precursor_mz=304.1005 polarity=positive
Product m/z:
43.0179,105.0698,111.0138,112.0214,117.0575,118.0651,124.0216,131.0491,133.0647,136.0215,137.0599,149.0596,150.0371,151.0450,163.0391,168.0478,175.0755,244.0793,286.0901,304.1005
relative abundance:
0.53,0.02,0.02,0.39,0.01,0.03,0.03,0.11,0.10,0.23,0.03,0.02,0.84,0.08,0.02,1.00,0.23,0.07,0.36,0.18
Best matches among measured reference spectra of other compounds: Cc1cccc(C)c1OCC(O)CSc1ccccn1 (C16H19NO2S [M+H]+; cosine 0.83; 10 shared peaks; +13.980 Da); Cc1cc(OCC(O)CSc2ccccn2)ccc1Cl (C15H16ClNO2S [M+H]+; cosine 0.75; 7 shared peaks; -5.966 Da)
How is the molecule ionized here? [M+H]+
What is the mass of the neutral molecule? 303.0929
Write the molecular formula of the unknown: C16H17NO3S
Can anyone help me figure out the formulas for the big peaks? 168.0478 C8H10NOS+, 150.0371 C8H8NS+, 43.0179 C2H3O+
Canonical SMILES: CC(=O)c1ccc(OCC(O)CSc2ccccn2)cc1
Instrument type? Orbitrap ID-X
Which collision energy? NCE 30%
